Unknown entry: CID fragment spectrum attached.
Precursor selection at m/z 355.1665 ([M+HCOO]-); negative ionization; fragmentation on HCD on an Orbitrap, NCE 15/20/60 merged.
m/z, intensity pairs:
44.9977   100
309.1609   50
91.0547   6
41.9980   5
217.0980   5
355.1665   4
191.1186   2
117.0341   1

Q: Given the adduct [M+HCOO]-, what is the neutral mass? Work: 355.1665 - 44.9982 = 310.1683 Da.
Within 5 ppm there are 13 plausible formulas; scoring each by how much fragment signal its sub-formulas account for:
C10H24FN6O2P +0.2 ppm, 98%
C19H22N2O2 +0.5 ppm, 97%
C9H20F2N8O2 +1.8 ppm, 99%
C19H22N2O2 and C9H20F2N8O2 explain the fragments about equally well. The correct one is C19H22N2O2 (+0.5 ppm, RDBE 10).
Given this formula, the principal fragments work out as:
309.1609 C19H21N2O2-, loss of formic acid from the adduct (CH2O2)
217.0980 C12H13N2O2-, loss of C8H10O2
91.0547 C7H7-, loss of C13H16N2O4
41.9980 CNO-, loss of C19H23NO3; cyanate
Class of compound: Benzenoids > Benzene and substituted derivatives
Annotation: O=C(Cc1ccccc1)NCCCNC(=O)Cc1ccccc1, C19H22N2O2
Caveat: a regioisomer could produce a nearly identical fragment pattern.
